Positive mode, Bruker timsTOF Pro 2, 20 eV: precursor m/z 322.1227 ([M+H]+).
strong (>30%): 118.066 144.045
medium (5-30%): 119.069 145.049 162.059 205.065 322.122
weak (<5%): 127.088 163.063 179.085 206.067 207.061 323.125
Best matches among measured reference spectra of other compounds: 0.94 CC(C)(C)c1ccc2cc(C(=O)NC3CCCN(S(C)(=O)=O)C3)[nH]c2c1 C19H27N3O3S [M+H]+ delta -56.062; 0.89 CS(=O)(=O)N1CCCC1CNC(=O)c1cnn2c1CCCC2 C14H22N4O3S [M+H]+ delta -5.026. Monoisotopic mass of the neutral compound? 321.1147. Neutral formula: C15H19N3O3S. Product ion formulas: 162.059 C6H12NO2S+; 144.045 C9H6NO+; 118.066 C8H8N+. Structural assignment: C1C(NC(=O)c2cc3ccccc3[nH]2)CCCN1S(C)(=O)=O.
